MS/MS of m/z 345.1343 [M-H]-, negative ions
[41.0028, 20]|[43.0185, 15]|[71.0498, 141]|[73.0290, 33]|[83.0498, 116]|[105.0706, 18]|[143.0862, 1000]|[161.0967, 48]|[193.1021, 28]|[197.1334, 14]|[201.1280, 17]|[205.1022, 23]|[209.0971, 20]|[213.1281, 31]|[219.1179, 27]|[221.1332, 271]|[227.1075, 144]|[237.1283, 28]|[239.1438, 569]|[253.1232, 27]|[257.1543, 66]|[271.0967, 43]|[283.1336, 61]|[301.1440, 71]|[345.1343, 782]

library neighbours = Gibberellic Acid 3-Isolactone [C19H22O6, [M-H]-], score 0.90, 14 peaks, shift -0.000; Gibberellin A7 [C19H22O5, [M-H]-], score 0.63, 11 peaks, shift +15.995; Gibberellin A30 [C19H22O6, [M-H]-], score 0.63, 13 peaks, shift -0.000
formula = C19H22O6
fragments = 239.1438 C17H19O-; 221.1332 C17H17-; 143.0862 C11H11-
np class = Terpenoids; Diterpenoids; Gibberellins
name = Gibberellins
smiles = C=C1CC23CC1(O)CCC2C12C=CC(O)C(C)(C(=O)O1)C2C3C(=O)O
reported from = Prunus persica, Prunus davidiana, Prunus cerasus, Prunus avium, among others
instrument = Orbitrap ID-X
collision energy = merged NCE 20/30/60
